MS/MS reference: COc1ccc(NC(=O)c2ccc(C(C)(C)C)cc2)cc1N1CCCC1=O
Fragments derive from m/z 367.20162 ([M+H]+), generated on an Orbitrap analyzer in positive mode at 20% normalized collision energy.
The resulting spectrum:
161.09551 23 C11H13O+
260.04825 2
349.19113 3 C22H25N2O2+
367.20102 100 C22H27N2O3+
